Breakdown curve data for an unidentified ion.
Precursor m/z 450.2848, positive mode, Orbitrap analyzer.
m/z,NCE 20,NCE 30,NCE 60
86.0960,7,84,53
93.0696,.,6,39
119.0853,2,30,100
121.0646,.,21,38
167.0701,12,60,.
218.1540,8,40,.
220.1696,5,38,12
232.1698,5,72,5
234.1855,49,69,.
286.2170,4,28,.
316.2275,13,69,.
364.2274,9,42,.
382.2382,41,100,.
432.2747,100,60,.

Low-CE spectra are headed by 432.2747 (C25H38NO5+); high-CE spectra are headed by 119.0853 (C9H11+).
adduct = [M+H]+
formula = C25H39NO6
smiles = C12(O)C(=O)NC(CC(C)C)C1C(C)C(C)=CC2C=C(C)CCC(O)C(O)C=CC(=O)OC
name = Amiaspochalasin I
main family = Trichocomaceae
